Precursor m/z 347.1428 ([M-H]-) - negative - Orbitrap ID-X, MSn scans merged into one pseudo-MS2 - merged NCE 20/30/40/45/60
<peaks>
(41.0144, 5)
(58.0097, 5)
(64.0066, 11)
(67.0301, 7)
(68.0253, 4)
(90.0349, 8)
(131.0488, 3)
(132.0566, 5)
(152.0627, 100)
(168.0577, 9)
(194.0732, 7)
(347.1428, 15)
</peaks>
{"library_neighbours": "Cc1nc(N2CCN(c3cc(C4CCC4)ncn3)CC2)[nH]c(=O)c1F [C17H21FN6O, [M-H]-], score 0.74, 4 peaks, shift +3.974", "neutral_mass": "348.1510", "candidate_formulas": "C12H23F3N2O6 (-2.1 ppm), C16H18F2N6O (-2.7 ppm), C19H25O4P (+3.0 ppm), C15H26Cl2N4O (+4.9 ppm); 36 CHNOPSFCl formulas within 5 ppm", "formula": "C16H18F2N6O", "fragments": "194.0732 C9H9FN3O-, 168.0577 C7H7FN3O-, 152.0627 C7H7FN3-", "smiles": "Cc1nc(N2CCN(c3ncnc(C4CC4)c3F)CC2)[nH]c(=O)c1F"}
